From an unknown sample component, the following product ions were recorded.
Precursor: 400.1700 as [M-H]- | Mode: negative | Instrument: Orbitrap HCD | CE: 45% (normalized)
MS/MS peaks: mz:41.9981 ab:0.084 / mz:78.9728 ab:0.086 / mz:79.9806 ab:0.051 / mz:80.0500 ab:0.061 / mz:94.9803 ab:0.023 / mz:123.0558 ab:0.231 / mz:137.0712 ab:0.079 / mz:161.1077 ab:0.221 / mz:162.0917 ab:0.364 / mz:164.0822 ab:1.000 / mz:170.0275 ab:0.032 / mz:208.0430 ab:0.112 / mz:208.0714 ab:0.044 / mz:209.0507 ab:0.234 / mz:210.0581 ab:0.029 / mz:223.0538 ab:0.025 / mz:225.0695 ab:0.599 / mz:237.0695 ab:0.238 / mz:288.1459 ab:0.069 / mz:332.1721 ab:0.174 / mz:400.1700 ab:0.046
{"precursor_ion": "C21H26N3O3S-", "diagnostic_ions": "41.9981 = cyanate", "formula": "C21H27N3O3S", "smiles": "C(Cc1cccc(C(=O)N(C)C)c1)NC1CCCc2ccc(S(N)(=O)=O)cc21"}
